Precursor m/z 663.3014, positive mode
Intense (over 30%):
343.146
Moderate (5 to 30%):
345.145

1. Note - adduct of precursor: [2M+Na]+
2. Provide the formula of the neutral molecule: C17H24N2O2S
3. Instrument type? Bruker timsTOF Pro 2
4. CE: 40 eV
5. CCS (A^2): 251.5
